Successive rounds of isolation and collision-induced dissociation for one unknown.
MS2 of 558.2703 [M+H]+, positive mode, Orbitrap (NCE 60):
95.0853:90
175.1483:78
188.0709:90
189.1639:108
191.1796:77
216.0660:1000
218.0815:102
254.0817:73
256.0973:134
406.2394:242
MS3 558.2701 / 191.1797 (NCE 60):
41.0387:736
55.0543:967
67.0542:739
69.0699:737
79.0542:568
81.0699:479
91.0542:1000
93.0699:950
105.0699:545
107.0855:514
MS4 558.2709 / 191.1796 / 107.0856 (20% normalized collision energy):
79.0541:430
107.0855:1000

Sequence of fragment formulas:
C30H40NO9+, minus C16H17NO9 gives C14H23+, minus C6H12 gives C8H11+
Q: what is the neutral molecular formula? C30H39NO9. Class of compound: Amino acids, peptides, and analogues. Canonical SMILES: CC(=O)OC1CCC2(C)C(CCC(C)C23Cc2c(O)cc4c(c2O3)CN(C(CCC(=O)O)C(=O)O)C4=O)C1(C)C.
